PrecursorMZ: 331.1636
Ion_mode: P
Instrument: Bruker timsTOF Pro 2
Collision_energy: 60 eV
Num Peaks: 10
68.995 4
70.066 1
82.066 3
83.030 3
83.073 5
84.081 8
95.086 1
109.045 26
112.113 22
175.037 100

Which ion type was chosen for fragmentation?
[M+H]+
State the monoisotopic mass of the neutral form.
330.1555
Formula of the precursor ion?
C16H22F3N2O2+
Fragment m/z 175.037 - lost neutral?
C8H16N2O
Determine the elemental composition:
C16H21F3N2O2
Name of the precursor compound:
1-[3-(1-aminoethyl)piperidin-1-yl]-2-[4-(trifluoromethoxy)phenyl]ethan-1-one
Molecular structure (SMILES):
CC(N)C1CCCN(C(=O)Cc2ccc(OC(F)(F)F)cc2)C1
